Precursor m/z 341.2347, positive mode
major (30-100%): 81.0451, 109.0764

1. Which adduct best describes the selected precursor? [M+H-H2O]+
2. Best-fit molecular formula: C20H30N4O2
3. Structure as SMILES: CC(C)c1occc1C(=O)N(C)CC1CCCN(C)C1c1cncn1C
4. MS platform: Bruker timsTOF Pro 2
5. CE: 60 eV
6. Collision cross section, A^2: 179.0
